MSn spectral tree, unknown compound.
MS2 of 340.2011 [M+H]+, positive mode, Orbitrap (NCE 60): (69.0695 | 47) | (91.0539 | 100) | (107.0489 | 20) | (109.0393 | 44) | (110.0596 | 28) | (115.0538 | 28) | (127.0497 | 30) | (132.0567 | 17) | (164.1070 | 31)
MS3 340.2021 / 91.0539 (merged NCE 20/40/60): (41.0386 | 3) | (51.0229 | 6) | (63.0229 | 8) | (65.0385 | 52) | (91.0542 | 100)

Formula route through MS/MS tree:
C20H26N3O2+, minus C13H19N3O2 gives C7H7+
formula: C20H25N3O2
smiles: COc1ccc(C2(NC(=O)c3cc(C)n(C(C)C4CC4)n3)CC2)cc1
